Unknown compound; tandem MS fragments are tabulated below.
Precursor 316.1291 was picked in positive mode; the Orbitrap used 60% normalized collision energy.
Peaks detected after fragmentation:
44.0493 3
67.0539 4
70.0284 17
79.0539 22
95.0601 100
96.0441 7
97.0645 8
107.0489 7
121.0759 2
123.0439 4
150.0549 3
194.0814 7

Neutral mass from [M+H]+: 316.1291 - 1.0073 = 315.1218 Da.
Exam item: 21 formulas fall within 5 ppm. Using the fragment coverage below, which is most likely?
C16H17N3O4 -0.3 ppm, 100%
C9H17N9O2S -2.4 ppm, 100%
C11H18ClN7O2 +2.5 ppm, 100%
Tie-break: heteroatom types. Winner C16H17N3O4 (-0.3 ppm, RDBE 10); runner-up C9H17N9O2S needs more element kinds.
Sub-formulas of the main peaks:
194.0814 C10H12NO3+, loss of C6H6N2O
123.0439 C7H7O2+, loss of C9H11N3O2
107.0489 C7H7O+, loss of C9H11N3O3
97.0645 C6H9O+, loss of C10H9N3O3
96.0441 C5H6NO+, loss of C11H12N2O3
95.0601 C5H7N2+, loss of C11H11NO4
79.0539 C6H7+, loss of C10H11N3O4
70.0284 C3H4NO+, loss of C13H14N2O3
67.0539 C5H7+, loss of C11H11N3O4
Suggested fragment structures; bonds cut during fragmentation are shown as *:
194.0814 *C(C)N1C(=O)C2C3CCC(O3)C2C1=O
97.0645 *C1C2CCC(O2)C1*
95.0601 *Nc1ccncc1
70.0284 *NC(=O)C(*)C
Annotation: CC(C(=O)Nc1ccncc1)N1C(=O)C2C3CCC(O3)C2C1=O, C16H17N3O4
